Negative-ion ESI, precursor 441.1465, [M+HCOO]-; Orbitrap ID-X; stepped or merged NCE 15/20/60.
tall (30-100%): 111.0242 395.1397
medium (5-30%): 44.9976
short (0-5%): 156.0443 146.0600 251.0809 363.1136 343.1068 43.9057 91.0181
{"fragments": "395.1397 C22H20FN2O4-; 111.0242 C9H3-; 44.9976 CHO2-", "formula": "C22H21FN2O4", "rdbe": "13", "smiles": "COC(=O)C1CC(Oc2ccccc2F)CN1C(=O)Cc1c[nH]c2ccccc12"}
